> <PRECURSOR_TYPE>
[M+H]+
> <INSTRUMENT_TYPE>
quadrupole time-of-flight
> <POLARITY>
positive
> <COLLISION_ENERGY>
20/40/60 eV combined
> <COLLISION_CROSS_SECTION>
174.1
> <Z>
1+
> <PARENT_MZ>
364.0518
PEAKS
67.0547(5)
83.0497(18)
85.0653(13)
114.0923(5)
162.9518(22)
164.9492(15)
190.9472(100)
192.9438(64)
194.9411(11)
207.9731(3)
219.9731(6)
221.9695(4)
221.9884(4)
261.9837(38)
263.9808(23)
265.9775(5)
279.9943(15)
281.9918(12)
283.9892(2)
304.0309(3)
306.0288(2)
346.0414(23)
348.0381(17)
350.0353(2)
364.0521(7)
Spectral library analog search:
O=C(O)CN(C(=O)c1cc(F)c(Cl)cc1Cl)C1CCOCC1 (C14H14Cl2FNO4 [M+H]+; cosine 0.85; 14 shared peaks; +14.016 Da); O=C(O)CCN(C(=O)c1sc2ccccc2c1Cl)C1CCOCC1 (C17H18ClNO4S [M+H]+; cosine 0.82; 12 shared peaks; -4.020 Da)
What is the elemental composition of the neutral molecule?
C15H16Cl2FNO4
Functional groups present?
carboxylic acid, amide, benzene ring, aryl fluoride, aryl chloride
Structure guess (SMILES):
O=C(O)CCN(C(=O)c1cc(F)c(Cl)cc1Cl)C1CCOCC1
